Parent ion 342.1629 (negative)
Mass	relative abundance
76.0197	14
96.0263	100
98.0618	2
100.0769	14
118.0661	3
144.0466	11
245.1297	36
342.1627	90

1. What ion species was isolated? [M-H]-
2. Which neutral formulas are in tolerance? C11H24ClF2N7O (+0.8 ppm), C19H22FN3O2 (+1.7 ppm), C11H21N9O4 (-4.3 ppm); 43 CHNOPSFCl formulas within 10 ppm
3. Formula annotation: C19H22FN3O2
4. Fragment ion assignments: 245.1297 C14H17N2O2-, 96.0263 C5H3FN-, 76.0197 C5H2N-
5. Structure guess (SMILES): O=C(Nc1ccc(CCN2CCC(O)CC2)cc1)c1ccncc1F
6. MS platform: Bruker timsTOF Pro 2
7. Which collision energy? 20/40/60 eV combined
8. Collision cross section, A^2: 194.2
